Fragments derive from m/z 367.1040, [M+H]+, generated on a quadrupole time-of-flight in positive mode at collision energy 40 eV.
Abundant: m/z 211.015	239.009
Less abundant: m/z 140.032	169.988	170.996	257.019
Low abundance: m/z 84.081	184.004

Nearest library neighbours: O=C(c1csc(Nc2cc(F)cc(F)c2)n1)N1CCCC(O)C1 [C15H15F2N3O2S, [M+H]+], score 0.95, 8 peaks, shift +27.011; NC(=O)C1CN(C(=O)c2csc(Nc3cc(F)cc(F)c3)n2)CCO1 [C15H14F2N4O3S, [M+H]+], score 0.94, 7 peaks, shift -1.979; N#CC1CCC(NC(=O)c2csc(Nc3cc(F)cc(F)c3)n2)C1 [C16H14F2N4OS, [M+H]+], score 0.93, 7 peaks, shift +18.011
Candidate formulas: C16H22ClF2O3P (+1.1 ppm), C16H16F2N4O2S (+1.4 ppm), C8H24Cl2N8S2 (+6.8 ppm); 140 CHNOPSFCl formulas within 10 ppm
Predicted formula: C16H16F2N4O2S
Propose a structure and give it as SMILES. CCN(C(=O)c1csc(Nc2cc(F)cc(F)c2)n1)C1CCNC1=O
